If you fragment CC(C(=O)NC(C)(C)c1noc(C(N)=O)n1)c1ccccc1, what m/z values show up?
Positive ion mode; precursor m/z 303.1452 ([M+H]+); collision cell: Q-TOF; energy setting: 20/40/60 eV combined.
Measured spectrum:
77.0401 71
79.0555 66
103.0551 72
105.0708 999
171.0886 69
